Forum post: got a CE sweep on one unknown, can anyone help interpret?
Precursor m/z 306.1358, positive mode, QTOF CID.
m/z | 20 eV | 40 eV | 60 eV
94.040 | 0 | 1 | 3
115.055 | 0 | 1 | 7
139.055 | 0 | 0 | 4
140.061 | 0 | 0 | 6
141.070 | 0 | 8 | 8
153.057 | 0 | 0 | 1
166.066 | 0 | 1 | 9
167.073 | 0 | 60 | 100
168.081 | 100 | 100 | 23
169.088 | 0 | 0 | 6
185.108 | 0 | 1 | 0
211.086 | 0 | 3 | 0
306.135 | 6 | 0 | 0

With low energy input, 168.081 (C12H10N+) is the prominent product ion; with high energy input, 167.073 (C12H9N+) is.
Adduct: [M+H]+
Fragments: 168.081 C12H10N+, 167.073 C12H9N+
Formula: C17H15N5O
Smiles: Nc1nccnc1C(=O)NC(c1ccccc1)c1cccnc1
